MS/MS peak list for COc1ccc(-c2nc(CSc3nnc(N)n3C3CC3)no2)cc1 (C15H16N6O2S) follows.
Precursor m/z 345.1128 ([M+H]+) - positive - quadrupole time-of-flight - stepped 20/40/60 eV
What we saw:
77.039 = 15 = C6H5+
92.026 = 6 = C4H2N3+
107.050 = 9 = C7H7O+
116.015 = 5
117.023 = 3 = C2H5N4S+
119.037 = 3
123.067 = 6 = C5H7N4+
125.083 = 4 = C5H9N4+
134.061 = 31
135.045 = 77
141.024 = 9 = C4H5N4S+
157.055 = 25 = C5H9N4S+
159.063 = 5
190.074 = 2
191.082 = 6 = C10H11N2O2+
221.038 = 2 = C10H9N2O2S+
345.113 = 100 = C15H17N6O2S+
CCS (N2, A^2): 181.9
